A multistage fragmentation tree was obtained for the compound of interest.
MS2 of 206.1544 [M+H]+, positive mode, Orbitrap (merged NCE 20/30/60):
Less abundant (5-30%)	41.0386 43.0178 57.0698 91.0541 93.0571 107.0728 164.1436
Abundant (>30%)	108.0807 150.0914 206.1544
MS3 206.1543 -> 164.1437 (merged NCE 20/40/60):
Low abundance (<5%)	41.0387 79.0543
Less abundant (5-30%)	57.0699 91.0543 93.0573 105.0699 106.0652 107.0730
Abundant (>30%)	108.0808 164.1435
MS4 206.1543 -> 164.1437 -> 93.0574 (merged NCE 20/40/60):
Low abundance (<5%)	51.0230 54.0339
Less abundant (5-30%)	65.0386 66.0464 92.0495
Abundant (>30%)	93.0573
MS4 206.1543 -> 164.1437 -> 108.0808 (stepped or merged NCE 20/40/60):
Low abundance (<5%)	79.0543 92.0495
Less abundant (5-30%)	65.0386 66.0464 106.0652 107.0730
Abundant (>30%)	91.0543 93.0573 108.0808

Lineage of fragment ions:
C13H20NO+ -(C2H2O)-> C11H18N+ -(C4H8)-> C7H10N+
{"formula": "C13H19NO", "smiles": "CCCCc1ccc(NC(C)=O)c(C)c1"}
